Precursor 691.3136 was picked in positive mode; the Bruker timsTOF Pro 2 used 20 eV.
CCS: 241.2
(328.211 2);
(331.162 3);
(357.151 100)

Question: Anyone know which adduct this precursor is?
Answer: [2M+Na]+
Question: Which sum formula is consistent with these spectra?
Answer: C14H21F3N4O2
